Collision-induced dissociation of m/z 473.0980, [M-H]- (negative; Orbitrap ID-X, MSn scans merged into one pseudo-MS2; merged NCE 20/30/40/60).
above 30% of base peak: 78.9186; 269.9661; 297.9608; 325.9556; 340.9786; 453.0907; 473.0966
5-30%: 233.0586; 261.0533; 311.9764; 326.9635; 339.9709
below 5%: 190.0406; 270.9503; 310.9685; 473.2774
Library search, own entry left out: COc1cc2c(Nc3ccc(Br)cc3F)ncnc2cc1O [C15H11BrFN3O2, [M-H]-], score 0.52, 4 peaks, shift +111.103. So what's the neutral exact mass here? 474.1067. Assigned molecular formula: C22H24BrFN4O2. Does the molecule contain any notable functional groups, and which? methoxy; tertiary amine; aniline nitrogen; benzene ring; piperidine; pyrimidine; aryl fluoride. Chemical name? Vandetanib. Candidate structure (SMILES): COc1cc2c(Nc3ccc(Br)cc3F)ncnc2cc1OCC1CCN(C)CC1.
